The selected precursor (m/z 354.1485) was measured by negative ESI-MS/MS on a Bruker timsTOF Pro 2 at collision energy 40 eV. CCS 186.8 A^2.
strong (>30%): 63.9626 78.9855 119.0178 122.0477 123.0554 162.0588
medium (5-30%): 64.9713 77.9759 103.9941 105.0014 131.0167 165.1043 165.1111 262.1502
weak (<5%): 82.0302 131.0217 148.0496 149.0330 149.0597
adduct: [M-H]-
formula: C16H25N3O4S
groups: amide, sulfone, tertiary amine, pyridine
name: 2-(4-methyl-1,1-dioxo-1lambda6-thiomorpholin-3-yl)-N-[5-methyl-2-(propan-2-yloxy)pyridin-3-yl]acetamide
smiles: Cc1cnc(OC(C)C)c(NC(=O)CC2CS(=O)(=O)CCN2C)c1
